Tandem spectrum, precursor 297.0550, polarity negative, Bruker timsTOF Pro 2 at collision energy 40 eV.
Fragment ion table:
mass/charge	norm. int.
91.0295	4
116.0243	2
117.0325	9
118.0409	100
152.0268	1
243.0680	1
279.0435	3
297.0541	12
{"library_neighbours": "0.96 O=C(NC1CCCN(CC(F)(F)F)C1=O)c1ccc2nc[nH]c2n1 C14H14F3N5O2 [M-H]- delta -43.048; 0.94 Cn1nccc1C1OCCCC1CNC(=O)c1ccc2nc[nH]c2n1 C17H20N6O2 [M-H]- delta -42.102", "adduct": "[M-H]-", "formula": "C15H11ClN4O", "fragments": "118.0409 C6H4N3-", "groups": "amide, benzene ring, pyridine, imidazole, aryl chloride", "smiles": "O=C(c1ccnc2[nH]cnc12)N1CCc2c(Cl)cccc21"}
